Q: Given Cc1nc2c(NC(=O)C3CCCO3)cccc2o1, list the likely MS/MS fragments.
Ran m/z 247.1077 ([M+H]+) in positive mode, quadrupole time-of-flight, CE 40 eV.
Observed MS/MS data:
159.056,100[C9H7N2O+] 71.050,43[C4H7O+] 149.072,39[C8H9N2O+] 175.051,19[C9H7N2O2+] 147.056,14[C8H7N2O+] 106.029,13 132.046,13[C8H6NO+] 80.050,11[C5H6N+] 119.062,7[C7H7N2+] 185.073,7[C11H9N2O+] 107.061,6[C6H7N2+] 130.066,6 132.081,5 108.045,5 118.029,5[C7H4NO+] 170.062,3 90.034,3[C6H4N+] 187.052,3[C10H7N2O2+] 229.098,3[C13H13N2O2+] 134.026,2
